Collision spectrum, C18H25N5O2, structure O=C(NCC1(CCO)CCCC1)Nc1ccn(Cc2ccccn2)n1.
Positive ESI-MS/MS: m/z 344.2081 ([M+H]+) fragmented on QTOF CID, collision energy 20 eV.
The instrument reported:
abundant (over 30%): [144.139 [C8H18NO+]; 175.098 [C9H11N4+]; 201.077 [C10H9N4O+]]
less abundant (5 to 30%): [344.208 [C18H26N5O2+]]
low abundance (up to 5%): [109.101 [C8H13+]]
